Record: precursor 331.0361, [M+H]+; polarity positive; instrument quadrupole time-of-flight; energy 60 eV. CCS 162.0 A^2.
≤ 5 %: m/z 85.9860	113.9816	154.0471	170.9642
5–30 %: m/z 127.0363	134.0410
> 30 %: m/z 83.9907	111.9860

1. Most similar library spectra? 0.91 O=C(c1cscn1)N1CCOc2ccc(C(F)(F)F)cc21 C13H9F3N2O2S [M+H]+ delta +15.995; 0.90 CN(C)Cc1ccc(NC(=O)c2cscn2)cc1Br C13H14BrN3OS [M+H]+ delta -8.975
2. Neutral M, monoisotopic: 330.0286
3. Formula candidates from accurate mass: C13H9F3N2O3S (+0.7 ppm), C8H12F5O6P (-1.0 ppm), C7H15Cl2F3N4OS (-2.3 ppm); 113 CHNOPSFCl formulas within 10 ppm
4. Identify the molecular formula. C13H9F3N2O3S
5. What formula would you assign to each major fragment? 83.9907 C3H2NS+
6. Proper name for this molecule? 2-[(1,3-thiazol-4-yl)formamido]-2-[2-(trifluoromethyl)phenyl]acetic acid
7. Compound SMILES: c1cccc(C(F)(F)F)c1C(NC(=O)c1cscn1)C(=O)O
